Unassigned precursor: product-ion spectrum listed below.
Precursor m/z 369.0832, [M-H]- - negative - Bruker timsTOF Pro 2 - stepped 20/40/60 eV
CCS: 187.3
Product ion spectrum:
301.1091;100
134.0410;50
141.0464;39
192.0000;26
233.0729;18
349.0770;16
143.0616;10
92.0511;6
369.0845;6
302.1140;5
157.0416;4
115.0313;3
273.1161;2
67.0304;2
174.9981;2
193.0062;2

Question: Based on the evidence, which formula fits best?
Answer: C18H15FN4O2S
Question: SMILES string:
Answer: N#Cc1ccc(CS(=O)(=O)NCc2ccccc2-n2ccnc2)c(F)c1
